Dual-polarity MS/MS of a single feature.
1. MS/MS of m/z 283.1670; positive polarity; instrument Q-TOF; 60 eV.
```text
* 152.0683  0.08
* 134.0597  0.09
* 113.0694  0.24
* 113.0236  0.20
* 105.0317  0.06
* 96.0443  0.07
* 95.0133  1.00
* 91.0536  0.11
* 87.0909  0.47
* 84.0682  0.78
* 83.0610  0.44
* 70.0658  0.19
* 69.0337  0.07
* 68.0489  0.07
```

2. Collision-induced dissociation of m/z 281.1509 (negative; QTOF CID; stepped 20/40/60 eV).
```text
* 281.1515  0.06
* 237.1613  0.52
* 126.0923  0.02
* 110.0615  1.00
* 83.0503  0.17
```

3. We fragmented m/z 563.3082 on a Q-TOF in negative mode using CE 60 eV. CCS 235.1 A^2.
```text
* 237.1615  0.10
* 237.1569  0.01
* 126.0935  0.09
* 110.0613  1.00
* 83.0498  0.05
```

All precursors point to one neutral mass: 282.1597 from 283.1670 as [M+H]+; 282.1582 from 281.1509 as [M-H]-; 282.1577 from 563.3082 as [2M-H]-.
Formula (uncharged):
C14H22N2O4
Fragment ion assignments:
from the [2M-H]- precursor, 237.1615 C13H21N2O2-; 126.0935 C7H12NO-; 110.0613 C6H8NO-; 83.0498 C5H7O-
Enter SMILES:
CC(C)(C)C(=O)N1CCN(C(=O)C2(C(=O)O)CC2)CC1
Which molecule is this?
1-[4-(2,2-dimethylpropanoyl)piperazine-1-carbonyl]cyclopropane-1-carboxylic acid
